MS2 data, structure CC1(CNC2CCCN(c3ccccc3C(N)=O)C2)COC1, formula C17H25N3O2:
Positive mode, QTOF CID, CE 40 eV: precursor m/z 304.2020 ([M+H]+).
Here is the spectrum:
tall [over 30%]: m/z 186.092
medium [5 to 30%]: m/z 132.045 / 158.061 / 168.082
short [up to 5%]: m/z 105.034 / 130.066 / 158.097 / 203.119
